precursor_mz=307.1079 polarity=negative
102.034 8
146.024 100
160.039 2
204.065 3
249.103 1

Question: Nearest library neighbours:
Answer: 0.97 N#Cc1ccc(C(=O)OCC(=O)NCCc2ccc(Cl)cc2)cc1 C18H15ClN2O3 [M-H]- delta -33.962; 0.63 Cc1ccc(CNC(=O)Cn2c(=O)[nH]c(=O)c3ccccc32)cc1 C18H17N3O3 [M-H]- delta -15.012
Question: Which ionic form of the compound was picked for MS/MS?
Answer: [M-H]-
Question: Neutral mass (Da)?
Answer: 308.1161
Question: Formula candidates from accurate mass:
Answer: C18H19ClF2 (+2.7 ppm), C18H16N2O3 (-3.0 ppm), C16H15F3N2O (+5.0 ppm); 23 CHNOPSFCl formulas within 5 ppm
Question: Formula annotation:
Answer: C18H16N2O3
Question: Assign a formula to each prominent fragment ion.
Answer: 146.024 C8H4NO2-; 102.034 C7H4N-
Question: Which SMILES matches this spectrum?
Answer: N#Cc1cccc(C(=O)OCC(=O)NCCc2ccccc2)c1
Question: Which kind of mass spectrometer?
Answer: Orbitrap ID-X
Question: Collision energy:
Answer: 20% (normalized)
